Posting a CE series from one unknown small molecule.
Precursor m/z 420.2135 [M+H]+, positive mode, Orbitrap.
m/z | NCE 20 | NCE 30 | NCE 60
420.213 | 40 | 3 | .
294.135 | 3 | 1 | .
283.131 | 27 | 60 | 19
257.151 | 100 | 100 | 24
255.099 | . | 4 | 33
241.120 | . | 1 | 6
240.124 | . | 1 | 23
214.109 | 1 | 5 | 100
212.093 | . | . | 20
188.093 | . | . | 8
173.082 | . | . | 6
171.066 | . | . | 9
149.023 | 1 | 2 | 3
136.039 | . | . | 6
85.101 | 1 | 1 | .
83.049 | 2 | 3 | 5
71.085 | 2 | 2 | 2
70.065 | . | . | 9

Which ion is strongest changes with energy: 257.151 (C13H17N6+) at the low end, 214.109 (C11H12N5+) at the high end.
For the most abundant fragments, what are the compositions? 283.131 C14H15N6O+, 257.151 C13H17N6+, 255.099 C12H11N6O+, 240.124 C13H14N5+, 214.109 C11H12N5+, 212.093 C11H10N5+. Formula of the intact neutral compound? C22H25N7O2. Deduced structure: CCOc1ccccc1NC(=O)N1CCN(c2ccc(Nc3cccnc3)nn2)CC1.
